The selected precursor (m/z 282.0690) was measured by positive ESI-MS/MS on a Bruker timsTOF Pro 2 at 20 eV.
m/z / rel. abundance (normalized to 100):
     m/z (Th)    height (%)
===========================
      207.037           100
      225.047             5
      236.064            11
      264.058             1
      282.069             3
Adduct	[M+H]+
Neutral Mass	281.0612
Formula	C12H9F2N3O3
Fragments	236.064 C11H8F2N3O+, 207.037 C10H5F2N2O+
Neutral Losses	CH2O2 (formic acid (or H2O + CO)) to 236.064, C2H5NO2 (glycine) to 207.037
Groups	carboxylic acid, amide, benzene ring, pyrazole, aryl fluoride
Smiles	O=C(O)CNC(=O)c1ccn(-c2c(F)cccc2F)n1
